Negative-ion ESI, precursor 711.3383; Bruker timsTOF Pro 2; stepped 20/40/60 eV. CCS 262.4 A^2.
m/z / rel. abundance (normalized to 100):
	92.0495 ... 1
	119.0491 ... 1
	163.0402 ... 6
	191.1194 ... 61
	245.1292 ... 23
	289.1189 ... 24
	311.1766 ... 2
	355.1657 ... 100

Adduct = [2M-H]-
Formula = C20H24N2O4
Precursor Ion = C40H47N4O8-
Fragments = 355.1657 C20H23N2O4-; 289.1189 C15H17N2O4-; 191.1194 C11H15N2O-
Smiles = CC(C)CNC(=O)c1ccc(NC(=O)C2C3C=CC(C3)C2C(=O)O)cc1
Name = 3-({4-[(2-methylpropyl)carbamoyl]phenyl}carbamoyl)bicyclo[2.2.1]hept-5-ene-2-carboxylic acid
